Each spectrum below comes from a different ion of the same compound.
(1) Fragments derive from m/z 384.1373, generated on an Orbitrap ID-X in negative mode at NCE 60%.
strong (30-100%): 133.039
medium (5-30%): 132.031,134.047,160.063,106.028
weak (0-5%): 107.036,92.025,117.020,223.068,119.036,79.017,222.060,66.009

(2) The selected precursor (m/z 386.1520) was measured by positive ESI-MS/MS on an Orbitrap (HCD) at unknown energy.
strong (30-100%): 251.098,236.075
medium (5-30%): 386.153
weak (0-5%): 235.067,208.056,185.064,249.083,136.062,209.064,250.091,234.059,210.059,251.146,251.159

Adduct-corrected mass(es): 385.1446 from 384.1373 as [M-H]-; 385.1447 from 386.1520 as [M+H]+.
Q: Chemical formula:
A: C21H16FN7
Q: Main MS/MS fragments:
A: from the [M-H]- precursor, 160.063 C7H6N5-; 134.047 C5H4N5-; 133.039 C5H3N5-; 132.031 C5H2N5-
Q: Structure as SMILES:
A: CC(Nc1ncnc2nc[nH]c12)c1cc2ccc(F)cc2nc1-c1ccccn1
